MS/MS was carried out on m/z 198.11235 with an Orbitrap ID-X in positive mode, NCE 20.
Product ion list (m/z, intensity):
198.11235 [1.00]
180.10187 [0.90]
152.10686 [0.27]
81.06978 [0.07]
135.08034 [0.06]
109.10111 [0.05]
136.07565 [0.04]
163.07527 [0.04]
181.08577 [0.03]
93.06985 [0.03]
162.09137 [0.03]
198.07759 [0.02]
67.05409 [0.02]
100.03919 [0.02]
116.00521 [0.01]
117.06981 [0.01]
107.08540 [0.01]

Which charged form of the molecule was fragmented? [M+H]+
Give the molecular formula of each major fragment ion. 180.10187 C10H14NO2+; 152.10686 C9H14NO+; 135.08034 C9H11O+; 109.10111 C8H13+; 81.06978 C6H9+
Formula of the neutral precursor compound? C10H15NO3
Which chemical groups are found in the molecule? carboxylic acid; lactam
Resolved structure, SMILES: C1(C(=O)O)CC(=O)NC2CCCCC21
